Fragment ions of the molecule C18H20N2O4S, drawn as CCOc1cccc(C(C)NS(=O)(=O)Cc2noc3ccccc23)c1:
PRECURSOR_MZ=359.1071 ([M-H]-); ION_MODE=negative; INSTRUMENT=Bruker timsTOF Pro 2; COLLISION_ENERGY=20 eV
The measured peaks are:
106.0424 5%
117.0343 5%
118.0293 4%
118.0418 7%
134.0370 3%
267.1391 21%
268.1369 6%
295.1449 100%
311.1402 7%
359.1065 43%
